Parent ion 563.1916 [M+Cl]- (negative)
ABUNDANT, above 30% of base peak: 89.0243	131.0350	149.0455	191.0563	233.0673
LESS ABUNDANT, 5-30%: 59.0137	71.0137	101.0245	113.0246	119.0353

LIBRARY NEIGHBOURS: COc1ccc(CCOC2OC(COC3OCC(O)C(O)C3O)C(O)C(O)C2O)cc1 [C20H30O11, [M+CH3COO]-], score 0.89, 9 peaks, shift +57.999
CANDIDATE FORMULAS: C25H36ClF2N4O2P (-2.0 ppm), C25H36O12 (+2.9 ppm), C23H37Cl2F3N4O2 (-4.5 ppm); 193 CHNOPSFCl formulas within 5 ppm
FORMULA: C25H36O12
FRAGMENTS: 233.0673 C9H13O7-, 191.0563 C7H11O6-, 149.0455 C5H9O5-, 131.0350 C5H7O4-, 89.0243 C3H5O3-
SMILES: OCC=CC#CC#CC=CCCC(CCO)OC1OC(CO)C(O)C(O)C1OC1OCC(O)C(O)C1O
NAME: Coreoside b
INSTRUMENT: Orbitrap ID-X
COLLISION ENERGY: NCE 30
